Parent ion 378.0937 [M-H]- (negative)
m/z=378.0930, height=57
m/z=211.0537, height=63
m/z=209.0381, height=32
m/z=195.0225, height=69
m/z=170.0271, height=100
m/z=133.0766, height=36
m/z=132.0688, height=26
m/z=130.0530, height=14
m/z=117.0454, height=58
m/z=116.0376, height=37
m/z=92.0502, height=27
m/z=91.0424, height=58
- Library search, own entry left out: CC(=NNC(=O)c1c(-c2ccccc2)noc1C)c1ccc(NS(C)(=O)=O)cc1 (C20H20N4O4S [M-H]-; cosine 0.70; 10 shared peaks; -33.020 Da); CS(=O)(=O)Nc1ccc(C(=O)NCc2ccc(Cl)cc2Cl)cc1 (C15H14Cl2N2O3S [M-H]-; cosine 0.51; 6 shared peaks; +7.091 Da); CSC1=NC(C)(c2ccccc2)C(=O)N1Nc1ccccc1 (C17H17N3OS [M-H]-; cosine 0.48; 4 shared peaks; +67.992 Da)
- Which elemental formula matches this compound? C17H21N3O3S2
- Which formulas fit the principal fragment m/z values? 211.0537 C9H11N2O2S-, 209.0381 C9H9N2O2S-, 195.0225 C8H7N2O2S-, 170.0271 C7H8NO2S-, 133.0766 C8H9N2-, 132.0688 C8H8N2-, 92.0502 C6H6N-, 91.0424 C6H5N-
- SMILES: CCCc1cc(C(=O)NN=C(C)c2ccc(NS(C)(=O)=O)cc2)cs1
- Name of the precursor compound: N-(4-{N-[(5-propyl-3-thienyl)carbonyl]ethanehydrazonoyl}phenyl)methanesulfonamide
- Which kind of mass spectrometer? Orbitrap ID-X, MSn scans merged into one pseudo-MS2
- Which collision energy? merged NCE 20/40/45/60
